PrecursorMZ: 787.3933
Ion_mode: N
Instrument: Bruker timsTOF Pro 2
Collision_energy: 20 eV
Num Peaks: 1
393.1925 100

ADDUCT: [2M-H]-
FORMULA: C22H26N4O3
FRAGMENTS: 393.1925 C22H25N4O3-
RDBE: 12
